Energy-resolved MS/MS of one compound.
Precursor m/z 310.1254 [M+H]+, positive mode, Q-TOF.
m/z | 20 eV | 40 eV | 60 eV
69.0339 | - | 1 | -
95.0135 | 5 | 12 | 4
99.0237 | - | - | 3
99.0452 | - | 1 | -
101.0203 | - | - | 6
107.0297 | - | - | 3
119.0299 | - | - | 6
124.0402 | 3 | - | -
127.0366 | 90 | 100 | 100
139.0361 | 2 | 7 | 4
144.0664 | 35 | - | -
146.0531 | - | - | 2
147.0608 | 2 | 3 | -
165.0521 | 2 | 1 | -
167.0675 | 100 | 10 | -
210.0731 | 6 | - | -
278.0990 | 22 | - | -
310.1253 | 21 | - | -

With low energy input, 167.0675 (C10H9F2+) is the prominent product ion; with high energy input, 127.0366 (C7H5F2+) is.
Major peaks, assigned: 278.0990 C15H14F2NO2+, 167.0675 C10H9F2+, 144.0664 C6H10NO3+, 127.0366 C7H5F2+
State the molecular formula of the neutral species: C16H17F2NO3
Translate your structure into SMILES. COC(=O)C1(C(=O)NCC2(c3c(F)cccc3F)CC2)CC1
Annotated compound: methyl 1-({[1-(2,6-difluorophenyl)cyclopropyl]methyl}carbamoyl)cyclopropane-1-carboxylate
